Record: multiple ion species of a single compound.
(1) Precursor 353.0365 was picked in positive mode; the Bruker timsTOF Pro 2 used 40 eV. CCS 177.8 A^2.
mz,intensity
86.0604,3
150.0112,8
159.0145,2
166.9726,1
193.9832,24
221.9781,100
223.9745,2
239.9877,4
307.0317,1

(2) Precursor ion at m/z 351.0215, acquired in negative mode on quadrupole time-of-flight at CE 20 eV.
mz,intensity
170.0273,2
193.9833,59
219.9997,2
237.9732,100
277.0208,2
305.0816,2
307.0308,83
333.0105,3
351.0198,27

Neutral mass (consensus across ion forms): 352.0292 from 353.0365 as [M+H]+, 352.0288 from 351.0215 as [M-H]-
Formula	C15H13ClN2O4S
Fragments	from the [M+H]+ precursor, 221.9781 C10H5ClNOS+; 193.9832 C9H5ClNS+; 86.0604 C4H8NO+
Smiles	O=C(O)C1COCCN1C(=O)c1csc(-c2ccc(Cl)cc2)n1
